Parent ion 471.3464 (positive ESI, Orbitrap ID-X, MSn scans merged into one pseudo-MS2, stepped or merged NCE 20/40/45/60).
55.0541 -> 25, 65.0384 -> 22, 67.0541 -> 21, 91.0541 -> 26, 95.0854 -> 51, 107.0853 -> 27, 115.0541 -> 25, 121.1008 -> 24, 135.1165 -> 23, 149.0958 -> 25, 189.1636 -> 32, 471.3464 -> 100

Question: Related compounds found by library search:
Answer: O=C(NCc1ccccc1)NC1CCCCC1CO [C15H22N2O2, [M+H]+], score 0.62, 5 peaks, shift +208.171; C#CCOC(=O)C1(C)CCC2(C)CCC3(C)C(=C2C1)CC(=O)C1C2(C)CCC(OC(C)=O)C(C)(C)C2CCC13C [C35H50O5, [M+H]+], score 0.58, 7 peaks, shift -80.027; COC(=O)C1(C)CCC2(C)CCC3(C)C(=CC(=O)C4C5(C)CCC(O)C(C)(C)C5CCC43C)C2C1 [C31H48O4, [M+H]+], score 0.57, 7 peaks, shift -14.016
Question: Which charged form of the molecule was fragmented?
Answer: [M+H]+
Question: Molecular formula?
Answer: C30H46O4
Question: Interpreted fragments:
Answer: 189.1636 C14H21+; 107.0853 C8H11+; 95.0854 C7H11+
Question: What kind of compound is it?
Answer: Triterpenoids
Question: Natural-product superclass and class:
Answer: Terpenoids / Triterpenoids
Question: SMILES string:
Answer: CC1(C(=O)O)CCC2(C)CCC3(C)C(=CC(=O)C4C5(C)CCC(O)C(C)(C)C5CCC43C)C2C1
Question: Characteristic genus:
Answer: Glycyrrhiza
